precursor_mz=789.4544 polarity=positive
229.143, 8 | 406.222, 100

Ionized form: [2M+Na]+. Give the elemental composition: C21H29N5O2. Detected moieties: methoxy; urea; benzene ring; piperidine. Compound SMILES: COc1cc(C)ccc1CNC(=O)N1CCCCC1c1nnc2n1CCCC2. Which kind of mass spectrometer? Bruker timsTOF Pro 2. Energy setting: stepped 20/40/60 eV. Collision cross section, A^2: 273.2.
